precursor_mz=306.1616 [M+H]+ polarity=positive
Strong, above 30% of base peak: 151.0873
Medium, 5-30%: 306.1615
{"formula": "C16H20FN3O2", "smiles": "COc1cc(F)ccc1N(C)C(=O)c1cc(C(C)C)n(C)n1", "instrument": "Bruker timsTOF Pro 2", "collision_energy": "20 eV", "ccs": "166.1"}
